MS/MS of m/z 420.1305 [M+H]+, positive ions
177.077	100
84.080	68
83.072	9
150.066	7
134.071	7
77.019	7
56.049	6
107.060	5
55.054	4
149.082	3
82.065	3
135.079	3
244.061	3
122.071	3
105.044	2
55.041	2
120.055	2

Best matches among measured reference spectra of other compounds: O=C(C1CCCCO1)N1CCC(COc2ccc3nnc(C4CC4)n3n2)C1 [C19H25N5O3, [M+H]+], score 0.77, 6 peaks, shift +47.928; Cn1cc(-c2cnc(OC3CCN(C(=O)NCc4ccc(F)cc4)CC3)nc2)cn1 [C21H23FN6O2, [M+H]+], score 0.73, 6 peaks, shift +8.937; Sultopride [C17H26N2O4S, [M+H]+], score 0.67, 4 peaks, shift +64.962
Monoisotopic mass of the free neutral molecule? 419.1239
Which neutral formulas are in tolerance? C13H18F5N5O5 (+1.0 ppm), C16H20F3N5O3S (-1.6 ppm), C16H26ClN5O2S2 (+3.8 ppm), C11H23F6N5OS2 (-3.8 ppm), C19H22FN5OS2 (-4.2 ppm); 97 CHNOPSFCl formulas within 5 ppm
What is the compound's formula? C16H20F3N5O3S
State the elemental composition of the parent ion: C16H21F3N5O3S+
Which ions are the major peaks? 177.077 C8H9N4O+; 84.080 C5H10N+; 83.072 C5H9N+; 77.019 C3H3F2+; 56.049 C3H6N+
What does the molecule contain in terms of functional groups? sulfonamide; piperidine; pyrazole; pyrimidine; trifluoromethyl
Proposed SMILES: c1c(-c2cnc(OC3CCN(S(=O)(=O)CCC(F)(F)F)CC3)nc2)cnn1C
Instrument: Orbitrap ID-X
Which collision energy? NCE 60
